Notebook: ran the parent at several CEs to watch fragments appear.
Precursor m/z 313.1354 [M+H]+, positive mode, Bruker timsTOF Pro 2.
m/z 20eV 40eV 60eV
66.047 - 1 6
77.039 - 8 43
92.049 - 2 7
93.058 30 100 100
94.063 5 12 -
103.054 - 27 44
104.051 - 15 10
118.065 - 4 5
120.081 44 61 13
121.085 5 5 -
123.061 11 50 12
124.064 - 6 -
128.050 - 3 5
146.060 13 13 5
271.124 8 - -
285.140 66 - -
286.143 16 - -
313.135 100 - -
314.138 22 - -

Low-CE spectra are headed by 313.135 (C18H18FN2O2+); high-CE spectra are headed by 93.058 (C6H7N+).
FRAGMENTS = 285.140 C17H18FN2O+; 146.060 C9H8NO+; 123.061 C8H8F+; 120.081 C8H10N+; 103.054 C8H7+; 93.058 C6H7N+; 77.039 C6H5+
FORMULA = C18H17FN2O2
SMILES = O=C1CC(Nc2ccccc2)C(=O)N1CCc1ccccc1F
